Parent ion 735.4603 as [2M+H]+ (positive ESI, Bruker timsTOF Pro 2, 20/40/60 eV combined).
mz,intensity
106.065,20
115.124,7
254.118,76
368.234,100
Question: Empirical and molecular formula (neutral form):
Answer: C22H29N3O2
Question: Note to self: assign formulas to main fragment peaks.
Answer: 368.234 C22H30N3O2+; 254.118 C16H16NO2+; 115.124 C6H15N2+; 106.065 C7H8N+
Question: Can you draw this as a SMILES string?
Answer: CCN1CCN(Cc2ccc(NC(=O)CCOc3ccccc3)cc2)CC1
